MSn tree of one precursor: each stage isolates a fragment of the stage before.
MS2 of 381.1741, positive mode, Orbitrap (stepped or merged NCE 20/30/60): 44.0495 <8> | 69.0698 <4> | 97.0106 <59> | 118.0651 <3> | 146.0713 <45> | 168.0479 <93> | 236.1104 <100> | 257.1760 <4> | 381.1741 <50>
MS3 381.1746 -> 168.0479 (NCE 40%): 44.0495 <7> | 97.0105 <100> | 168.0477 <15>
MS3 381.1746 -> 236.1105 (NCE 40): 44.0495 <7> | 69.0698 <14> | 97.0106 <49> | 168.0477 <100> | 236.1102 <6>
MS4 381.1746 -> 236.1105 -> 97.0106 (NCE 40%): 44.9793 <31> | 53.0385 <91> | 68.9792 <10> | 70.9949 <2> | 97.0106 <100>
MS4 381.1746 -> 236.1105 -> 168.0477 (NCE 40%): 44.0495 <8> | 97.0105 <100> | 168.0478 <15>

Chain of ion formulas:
C21H25N4OS+ -(C13H15N3)-> C8H10NOS+
C21H25N4OS+ -(C8H7N3)-> C13H18NOS+ -(C8H13NO)-> C5H5S+
C21H25N4OS+ -(C8H7N3)-> C13H18NOS+ -(C5H8)-> C8H10NOS+
1. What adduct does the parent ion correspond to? [M+H]+
2. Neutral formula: C21H24N4OS
3. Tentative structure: s1cccc1CC(=O)N(CCn1ccc(-c2ccncc2)n1)C1CCCC1
